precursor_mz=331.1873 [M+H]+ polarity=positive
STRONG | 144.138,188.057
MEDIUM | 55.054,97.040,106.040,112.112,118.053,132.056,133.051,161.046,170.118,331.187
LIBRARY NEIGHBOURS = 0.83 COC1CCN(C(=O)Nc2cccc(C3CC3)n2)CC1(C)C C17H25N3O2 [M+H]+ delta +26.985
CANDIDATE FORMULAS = C12H27FN2O7 (-0.6 ppm), C16H22N6O2 (-1.2 ppm), C10H28Cl2N8 (-4.2 ppm), C18H31ClOS (+4.9 ppm); 17 CHNOPSFCl formulas within 5 ppm
FORMULA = C16H22N6O2
GROUPS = methoxy, urea, piperidine, pyrazole, pyrimidine
SMILES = COCC1(C)CCN(C(=O)Nc2cnn(-c3ncccn3)c2)CC1
INSTRUMENT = Orbitrap ID-X
COLLISION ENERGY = NCE 20/30/60 merged
